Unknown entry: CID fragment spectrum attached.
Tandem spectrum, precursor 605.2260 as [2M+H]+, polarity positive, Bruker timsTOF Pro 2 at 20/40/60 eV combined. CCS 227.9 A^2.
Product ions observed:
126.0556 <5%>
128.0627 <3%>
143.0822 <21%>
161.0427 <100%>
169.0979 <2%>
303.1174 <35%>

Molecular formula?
C16H18N2O2S
Q: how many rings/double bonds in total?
9
Propose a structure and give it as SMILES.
CC(NC(=O)C1CCNC(=O)C1)c1cc2ccccc2s1
Which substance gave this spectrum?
N-[1-(1-benzothiophen-2-yl)ethyl]-2-oxopiperidine-4-carboxamide
